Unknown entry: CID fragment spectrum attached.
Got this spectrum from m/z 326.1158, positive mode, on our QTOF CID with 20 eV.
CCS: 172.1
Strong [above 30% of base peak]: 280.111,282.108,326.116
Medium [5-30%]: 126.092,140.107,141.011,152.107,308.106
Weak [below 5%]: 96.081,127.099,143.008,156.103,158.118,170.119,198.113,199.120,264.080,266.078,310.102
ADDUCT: [M+H]+
NEUTRAL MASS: 325.1081
PRECURSOR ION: C16H21ClNO4+
FRAGMENTS: 308.106 C16H19ClNO3+, 280.111 C15H19ClNO2+, 141.011 C7H6ClO+, 140.107 C8H14NO+, 126.092 C7H12NO+
NEUTRAL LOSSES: H2O (water) to 308.106, CH2O2 (formic acid (or H2O + CO)) to 280.111
FORMULA: C16H20ClNO4
RDBE: 7
GROUPS: carboxylic acid; amide; benzene ring; piperidine; aryl chloride
SMILES: O=C(O)CCC1CCCN(C(=O)COc2ccccc2Cl)C1
